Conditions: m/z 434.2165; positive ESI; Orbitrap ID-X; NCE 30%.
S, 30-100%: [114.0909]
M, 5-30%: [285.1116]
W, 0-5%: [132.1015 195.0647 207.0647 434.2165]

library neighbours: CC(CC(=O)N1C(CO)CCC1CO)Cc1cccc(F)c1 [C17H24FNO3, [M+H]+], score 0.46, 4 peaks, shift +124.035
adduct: [M+H]+
formula: C23H31NO7
fragments: 285.1116 C17H17O4+, 207.0647 C11H11O4+, 195.0647 C10H11O4+, 132.1015 C6H14NO2+, 114.0909 C6H12NO+
class: Isocoumarans / Isobenzofuranones
groups: ester; lactone; phenol; methoxy; tertiary amine; benzene ring; morpholine
smiles: COc1c(C)c2c(c(O)c1CC=C(C)CCC(=O)OCCN1CCOCC1)C(=O)OC2
name: mycophenolate mofetil
